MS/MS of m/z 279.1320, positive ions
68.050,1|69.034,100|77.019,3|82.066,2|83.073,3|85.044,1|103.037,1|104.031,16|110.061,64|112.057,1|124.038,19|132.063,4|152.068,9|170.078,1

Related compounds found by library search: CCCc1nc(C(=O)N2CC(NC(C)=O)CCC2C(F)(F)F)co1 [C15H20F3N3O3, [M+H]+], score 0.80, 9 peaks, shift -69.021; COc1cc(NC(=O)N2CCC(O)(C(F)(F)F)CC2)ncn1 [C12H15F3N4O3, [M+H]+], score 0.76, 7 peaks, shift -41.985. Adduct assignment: [M+H]+. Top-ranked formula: C12H17F3N2O2. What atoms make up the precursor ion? C12H18F3N2O2+. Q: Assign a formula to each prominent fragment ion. 124.038 C4H5F3N+; 110.061 C6H8NO+; 69.034 C4H5O+. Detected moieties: alcohol, tertiary amine, piperidine, trifluoromethyl. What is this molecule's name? 1-[(2,5-dimethyl-1,3-oxazol-4-yl)methyl]-3-(trifluoromethyl)piperidin-3-ol. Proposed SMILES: Cc1nc(CN2CCCC(O)(C(F)(F)F)C2)c(C)o1. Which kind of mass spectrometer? Bruker timsTOF Pro 2. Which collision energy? 60 eV. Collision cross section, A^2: 157.2.
